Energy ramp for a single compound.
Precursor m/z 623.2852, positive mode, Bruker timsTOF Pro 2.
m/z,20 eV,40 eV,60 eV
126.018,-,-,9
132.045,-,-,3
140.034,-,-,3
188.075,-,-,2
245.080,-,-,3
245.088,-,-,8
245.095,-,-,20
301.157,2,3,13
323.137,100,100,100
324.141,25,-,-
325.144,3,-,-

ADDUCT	[2M+Na]+
FRAGMENTS	323.137 C17H20N2NaO3+
FORMULA	C17H20N2O3
SMILES	COc1cc(C(=O)N2c3ccccc3C(C)(C)CC2C)on1
